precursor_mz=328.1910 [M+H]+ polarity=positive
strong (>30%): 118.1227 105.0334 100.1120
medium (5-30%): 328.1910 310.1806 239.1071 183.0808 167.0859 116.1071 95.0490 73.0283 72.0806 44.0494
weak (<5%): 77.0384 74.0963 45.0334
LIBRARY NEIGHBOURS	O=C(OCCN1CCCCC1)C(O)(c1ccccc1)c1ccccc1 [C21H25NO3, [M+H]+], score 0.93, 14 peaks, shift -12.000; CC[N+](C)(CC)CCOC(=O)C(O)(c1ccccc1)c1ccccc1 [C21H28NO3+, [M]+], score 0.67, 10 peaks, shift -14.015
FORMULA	C20H25NO3
PRECURSOR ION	C20H26NO3+
FRAGMENTS	118.1227 C6H16NO+, 105.0334 C7H5O+, 100.1120 C6H14N+, 73.0283 C3H5O2+, 72.0806 C4H10N+
SMILES	c1cccc(C(O)(C(=O)OCCN(CC)CC)c2ccccc2)c1
NAME	Benactyzine
INSTRUMENT	Orbitrap ID-X
COLLISION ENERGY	stepped or merged NCE 20/30/60
